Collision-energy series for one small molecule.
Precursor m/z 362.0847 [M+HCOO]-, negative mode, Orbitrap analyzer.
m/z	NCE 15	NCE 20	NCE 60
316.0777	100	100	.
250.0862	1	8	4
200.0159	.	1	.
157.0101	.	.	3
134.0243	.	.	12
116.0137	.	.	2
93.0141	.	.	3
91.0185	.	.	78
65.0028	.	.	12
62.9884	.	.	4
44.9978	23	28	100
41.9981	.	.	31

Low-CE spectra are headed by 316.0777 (C17H12F2NO3-); high-CE spectra are headed by 44.9978 (CHO2-).
Annotated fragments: 316.0777 C17H12F2NO3-, 134.0243 C7H4NO2-, 91.0185 C6H3O-, 65.0028 C4HO-, 44.9978 CHO2-, 41.9981 CNO-
Molecular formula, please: C17H13F2NO3
Canonical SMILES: O=C(NC1Cc2ccccc2C1)c1ccc2c(c1)OC(F)(F)O2
